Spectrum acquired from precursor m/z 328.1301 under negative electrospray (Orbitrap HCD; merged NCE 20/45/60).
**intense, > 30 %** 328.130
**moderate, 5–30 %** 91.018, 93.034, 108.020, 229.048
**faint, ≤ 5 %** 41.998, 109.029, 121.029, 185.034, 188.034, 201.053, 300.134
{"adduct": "[M-H]-", "formula": "C17H19N3O4", "smiles": "O=C(Nc1cnn(CC2CCOCC2)c1)c1ccc2c(c1)OCO2"}
